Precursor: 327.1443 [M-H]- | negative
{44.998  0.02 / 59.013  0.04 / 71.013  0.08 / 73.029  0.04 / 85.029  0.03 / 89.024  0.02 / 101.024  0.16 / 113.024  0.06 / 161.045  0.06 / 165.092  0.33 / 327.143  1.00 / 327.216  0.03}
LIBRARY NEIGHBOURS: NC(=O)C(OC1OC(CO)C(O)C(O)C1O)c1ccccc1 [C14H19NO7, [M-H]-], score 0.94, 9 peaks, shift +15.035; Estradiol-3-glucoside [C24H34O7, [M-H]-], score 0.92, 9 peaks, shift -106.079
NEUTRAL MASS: 328.1522
FORMULA: C16H24O7
PRECURSOR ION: C16H23O7-
FRAGMENTS: 165.092 C10H13O2-, 101.024 C4H5O3-, 71.013 C3H3O2-
CLASS: Organooxygen compounds / Carbohydrates and carbohydrate conjugates
SMILES: CC(O)CCc1ccc(OC2OC(CO)C(O)C(O)C2O)cc1
INSTRUMENT: Orbitrap ID-X
COLLISION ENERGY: 20% (normalized)
